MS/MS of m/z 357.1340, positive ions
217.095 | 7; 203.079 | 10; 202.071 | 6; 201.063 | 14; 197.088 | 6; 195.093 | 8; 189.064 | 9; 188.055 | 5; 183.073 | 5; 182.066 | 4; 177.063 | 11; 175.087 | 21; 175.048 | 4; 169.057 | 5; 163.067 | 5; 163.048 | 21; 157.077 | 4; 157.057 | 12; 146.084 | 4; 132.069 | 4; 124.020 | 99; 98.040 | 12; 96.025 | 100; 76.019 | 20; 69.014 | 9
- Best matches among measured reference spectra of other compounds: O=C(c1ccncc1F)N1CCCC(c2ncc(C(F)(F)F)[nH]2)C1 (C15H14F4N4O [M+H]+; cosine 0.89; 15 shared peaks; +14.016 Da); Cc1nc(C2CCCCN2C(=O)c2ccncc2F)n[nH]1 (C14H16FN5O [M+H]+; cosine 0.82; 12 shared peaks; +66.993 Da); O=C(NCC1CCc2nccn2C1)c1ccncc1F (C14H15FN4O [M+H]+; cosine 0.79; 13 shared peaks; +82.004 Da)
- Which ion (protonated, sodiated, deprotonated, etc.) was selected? [M+H]+
- Theoretical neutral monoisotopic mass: 356.1260
- What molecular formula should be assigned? C16H16F4N4O
- The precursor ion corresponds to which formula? C16H17F4N4O+
- Product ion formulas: 201.063 C9H8F3N2+; 175.087 C10H11N2O+; 163.048 C6H6F3N2+; 157.057 C7H7F2N2+; 124.020 C6H3FNO+; 98.040 C5H5FN+; 96.025 C5H3FN+; 76.019 C5H2N+
- Propose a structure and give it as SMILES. Cn1cc(C(F)(F)F)nc1C1CCCN(C(=O)c2ccncc2F)C1
- Instrument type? Bruker timsTOF Pro 2
- Which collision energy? 60 eV
- CCS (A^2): 174.3
